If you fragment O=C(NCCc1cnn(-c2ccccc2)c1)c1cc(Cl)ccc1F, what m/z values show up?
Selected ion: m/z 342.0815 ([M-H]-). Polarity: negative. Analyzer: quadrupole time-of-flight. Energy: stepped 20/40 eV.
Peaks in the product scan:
128.9915 100
212.0841 34
342.0834 4
